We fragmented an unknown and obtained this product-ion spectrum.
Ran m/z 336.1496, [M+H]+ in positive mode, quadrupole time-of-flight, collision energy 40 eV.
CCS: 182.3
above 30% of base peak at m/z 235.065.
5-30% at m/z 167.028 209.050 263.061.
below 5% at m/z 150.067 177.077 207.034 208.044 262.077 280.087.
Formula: C15H21N5O2S
Rdbe: 8
Smiles: N(C(=O)C(C)Sc1nncn1-c1ccc(OC)nc1)C(C)(C)C
Name: N-tert-butyl-2-{[4-(6-methoxypyridin-3-yl)-4H-1,2,4-triazol-3-yl]sulfanyl}propanamide
